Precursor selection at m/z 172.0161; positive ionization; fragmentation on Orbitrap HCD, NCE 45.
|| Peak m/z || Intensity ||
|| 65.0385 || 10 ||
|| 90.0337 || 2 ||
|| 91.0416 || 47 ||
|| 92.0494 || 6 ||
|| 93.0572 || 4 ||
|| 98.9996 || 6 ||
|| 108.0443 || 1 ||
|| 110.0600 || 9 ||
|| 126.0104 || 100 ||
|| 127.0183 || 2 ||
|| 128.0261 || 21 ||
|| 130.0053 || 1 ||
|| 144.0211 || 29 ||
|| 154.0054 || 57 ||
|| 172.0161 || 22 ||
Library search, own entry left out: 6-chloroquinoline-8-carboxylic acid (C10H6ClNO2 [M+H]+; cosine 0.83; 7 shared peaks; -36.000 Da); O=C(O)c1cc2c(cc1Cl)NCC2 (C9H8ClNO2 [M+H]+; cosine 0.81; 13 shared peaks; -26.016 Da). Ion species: [M+H]+. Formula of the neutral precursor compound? C7H6ClNO2. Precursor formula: C7H7ClNO2+. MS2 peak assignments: 154.0054 C7H5ClNO+; 144.0211 C6H7ClNO+; 128.0261 C6H7ClN+; 126.0104 C6H5ClN+; 93.0572 C6H7N+; 92.0494 C6H6N+; 91.0416 C6H5N+. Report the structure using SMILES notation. Cc1c(Cl)cncc1C(=O)O. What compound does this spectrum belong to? 5-Chloro-4-methylnicotinic acid.
